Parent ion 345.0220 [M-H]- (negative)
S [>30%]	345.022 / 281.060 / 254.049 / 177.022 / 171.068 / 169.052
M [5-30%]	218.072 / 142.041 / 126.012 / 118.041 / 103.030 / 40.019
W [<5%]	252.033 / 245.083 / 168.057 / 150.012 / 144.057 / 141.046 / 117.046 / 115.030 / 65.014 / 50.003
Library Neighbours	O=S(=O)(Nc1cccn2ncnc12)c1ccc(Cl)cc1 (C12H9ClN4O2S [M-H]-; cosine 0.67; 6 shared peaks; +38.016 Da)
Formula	C15H11ClN4O2S
Precursor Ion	C15H10ClN4O2S-
Smiles	O=S(=O)(Nc1ccc(-c2cncnc2)cn1)c1cccc(Cl)c1
Instrument	Orbitrap ID-X, MSn scans merged into one pseudo-MS2
Collision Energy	merged NCE 20/40/45/60
